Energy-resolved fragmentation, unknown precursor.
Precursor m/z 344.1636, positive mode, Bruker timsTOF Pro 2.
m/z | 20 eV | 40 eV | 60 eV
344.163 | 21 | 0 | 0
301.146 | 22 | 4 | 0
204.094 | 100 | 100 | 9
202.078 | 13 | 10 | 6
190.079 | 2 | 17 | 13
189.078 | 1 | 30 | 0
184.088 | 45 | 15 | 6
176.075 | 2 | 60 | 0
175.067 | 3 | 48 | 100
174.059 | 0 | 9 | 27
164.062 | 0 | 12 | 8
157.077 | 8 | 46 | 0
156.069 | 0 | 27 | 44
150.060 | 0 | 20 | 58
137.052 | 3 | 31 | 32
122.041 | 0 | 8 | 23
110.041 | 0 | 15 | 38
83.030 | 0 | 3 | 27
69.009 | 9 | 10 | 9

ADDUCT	[M+H]+
FRAGMENTS	204.094 C11H11FN3+, 202.078 C11H9FN3+, 190.079 C10H9FN3+, 164.062 C8H7FN3+, 122.041 C7H5FN+, 110.041 C6H5FN+
FORMULA	C16H18FN7O
SMILES	CCCc1noc(CNc2ccc(F)c(-n3nnnc3C3CC3)c2)n1
